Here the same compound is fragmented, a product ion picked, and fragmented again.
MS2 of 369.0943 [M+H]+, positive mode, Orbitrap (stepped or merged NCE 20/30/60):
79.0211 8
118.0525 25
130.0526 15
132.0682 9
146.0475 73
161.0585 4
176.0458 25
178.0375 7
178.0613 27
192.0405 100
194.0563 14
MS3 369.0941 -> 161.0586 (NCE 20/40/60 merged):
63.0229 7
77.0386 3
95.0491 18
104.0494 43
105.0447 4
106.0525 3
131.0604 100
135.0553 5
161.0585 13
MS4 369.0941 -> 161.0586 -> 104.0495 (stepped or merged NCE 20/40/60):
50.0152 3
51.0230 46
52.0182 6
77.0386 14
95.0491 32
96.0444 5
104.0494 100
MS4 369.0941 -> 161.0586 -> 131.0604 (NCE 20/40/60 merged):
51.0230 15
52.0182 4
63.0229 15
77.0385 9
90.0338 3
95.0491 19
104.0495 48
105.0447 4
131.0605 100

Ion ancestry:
C16H13N6O5+ -(C8H6N3O4)-> C8H7N3O+ -(NO)-> C8H7N2+
{"formula": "C16H12N6O5", "smiles": "O=[N+]([O-])c1ccc2nc(COCc3nc4ccc([N+](=O)[O-])cc4[nH]3)[nH]c2c1"}
